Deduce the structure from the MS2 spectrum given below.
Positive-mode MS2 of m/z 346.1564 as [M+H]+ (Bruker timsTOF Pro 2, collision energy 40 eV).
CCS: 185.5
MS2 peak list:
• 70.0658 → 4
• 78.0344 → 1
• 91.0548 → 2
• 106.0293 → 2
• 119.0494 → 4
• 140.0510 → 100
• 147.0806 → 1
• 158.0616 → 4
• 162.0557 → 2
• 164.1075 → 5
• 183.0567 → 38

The [M+H]+ assignment implies a neutral mass of 346.1564 - 1.0073 = 345.1491 Da.
There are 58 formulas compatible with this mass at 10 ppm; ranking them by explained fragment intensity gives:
C18H20FN3O3 +0.7 ppm, 100%
C14H19N9S +2.1 ppm, 100%
C21H19N3O2 +4.0 ppm, 100%
C16H20ClN7 +6.5 ppm, 100%
Coverage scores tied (C18H20FN3O3, C14H19N9S); formula set to C18H20FN3O3 (+0.7 ppm, RDBE 10).
So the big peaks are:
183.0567 C8H8FN2O2+, loss of C10H13NO
164.1075 C10H14NO+, loss of C8H7FN2O2
140.0510 C7H7FNO+, loss of C11H14N2O2
119.0494 C8H7O+, loss of C10H14FN3O2
70.0658 C4H8N+, loss of C14H13FN2O3; pyrrolinium (proline/pyrrolidine immonium)
Product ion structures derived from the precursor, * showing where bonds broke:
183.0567 *C(=O)NCc1nccc(OC)c1F
164.1075 *N1CCC(Oc2ccccc2)C1
140.0510 *Cc1nccc(OC)c1F
70.0658 *C1CCN(*)C1
The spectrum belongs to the C18H20FN3O3 compound COc1ccnc(CNC(=O)N2CCC(Oc3ccccc3)C2)c1F.
